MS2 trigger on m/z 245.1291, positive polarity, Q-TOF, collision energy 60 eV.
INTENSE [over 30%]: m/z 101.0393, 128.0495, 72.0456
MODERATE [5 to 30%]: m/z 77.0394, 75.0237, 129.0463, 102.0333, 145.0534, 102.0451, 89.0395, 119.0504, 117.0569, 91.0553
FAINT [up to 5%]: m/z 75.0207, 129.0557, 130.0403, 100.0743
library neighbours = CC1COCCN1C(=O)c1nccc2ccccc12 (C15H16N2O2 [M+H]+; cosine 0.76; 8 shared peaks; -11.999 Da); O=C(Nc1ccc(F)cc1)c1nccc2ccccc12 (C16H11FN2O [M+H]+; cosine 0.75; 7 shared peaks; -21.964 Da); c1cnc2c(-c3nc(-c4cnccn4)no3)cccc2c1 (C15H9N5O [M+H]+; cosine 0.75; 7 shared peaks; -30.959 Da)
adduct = [M+H]+
neutral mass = 244.1212
formula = C14H16N2O2
fragments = 145.0534 C9H7NO+; 128.0495 C9H6N+; 117.0569 C8H7N+; 77.0394 C6H5+; 72.0456 C3H6NO+
diagnostic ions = 77.0394 = phenyl
name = quinolin-8-yl N,N-diethylcarbamate
smiles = CCN(CC)C(=O)Oc1cccc2cccnc12
